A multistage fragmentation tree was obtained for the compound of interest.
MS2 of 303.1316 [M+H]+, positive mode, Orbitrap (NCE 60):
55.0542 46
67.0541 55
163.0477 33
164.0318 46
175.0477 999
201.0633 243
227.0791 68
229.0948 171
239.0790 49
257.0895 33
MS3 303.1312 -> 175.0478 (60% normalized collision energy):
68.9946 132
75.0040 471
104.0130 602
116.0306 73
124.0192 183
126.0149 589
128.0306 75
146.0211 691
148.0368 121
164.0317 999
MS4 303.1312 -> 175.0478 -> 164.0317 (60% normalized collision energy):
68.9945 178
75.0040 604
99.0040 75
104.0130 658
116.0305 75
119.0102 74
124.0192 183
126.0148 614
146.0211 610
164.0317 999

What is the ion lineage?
C14H18F3N2O2+ -(C7H12O2)-> C7H6F3N2+
Formula: C14H17F3N2O2
Smiles: CCOC(=O)C1CCN(c2ccc(C(F)(F)F)cn2)CC1
